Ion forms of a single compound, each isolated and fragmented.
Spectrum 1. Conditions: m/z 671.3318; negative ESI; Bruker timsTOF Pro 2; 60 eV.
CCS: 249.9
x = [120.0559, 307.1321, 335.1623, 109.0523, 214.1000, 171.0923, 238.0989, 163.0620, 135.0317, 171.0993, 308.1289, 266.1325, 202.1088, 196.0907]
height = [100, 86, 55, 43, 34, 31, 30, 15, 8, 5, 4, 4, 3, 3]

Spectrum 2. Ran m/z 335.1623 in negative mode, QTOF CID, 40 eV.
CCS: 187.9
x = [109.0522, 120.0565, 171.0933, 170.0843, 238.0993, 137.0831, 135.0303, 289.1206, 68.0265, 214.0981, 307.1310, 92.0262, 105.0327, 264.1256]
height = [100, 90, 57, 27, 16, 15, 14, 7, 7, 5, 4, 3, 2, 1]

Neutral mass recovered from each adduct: 336.1695 from 671.3318 as [2M-H]-; 336.1696 from 335.1623 as [M-H]-.
Elemental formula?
C18H20N6O
Fragment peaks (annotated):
from the [M-H]- precursor, 238.0993 C14H12N3O-, 171.0933 C11H11N2-, 170.0843 C11H10N2-, 120.0565 C6H6N3-, 109.0522 C4H5N4-
Q: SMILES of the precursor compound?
Cc1c(C(=O)NC2(c3nnc[nH]3)CCC2)ccc2cnc(C3CC3)n12
